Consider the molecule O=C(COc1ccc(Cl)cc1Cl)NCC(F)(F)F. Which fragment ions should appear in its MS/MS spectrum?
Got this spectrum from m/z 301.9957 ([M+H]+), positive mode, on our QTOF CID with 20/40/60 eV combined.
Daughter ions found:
174.972/100; 79.024/22; 111.000/19; 140.032/13; 161.964/13; 144.961/11; 108.985/9; 146.977/8; 146.990/6; 301.995/4; 141.041/4; 112.038/3; 92.030/2; 74.016/2
